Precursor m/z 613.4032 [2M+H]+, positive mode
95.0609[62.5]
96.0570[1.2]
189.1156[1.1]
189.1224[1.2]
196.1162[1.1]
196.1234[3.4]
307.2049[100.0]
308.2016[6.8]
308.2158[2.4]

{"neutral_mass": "306.1968", "formula": "C15H23FN6", "smiles": "Cn1cncc1CNCC1CC(F)CN1Cc1ccnn1C", "instrument": "Bruker timsTOF Pro 2", "collision_energy": "stepped 20/40/60 eV"}
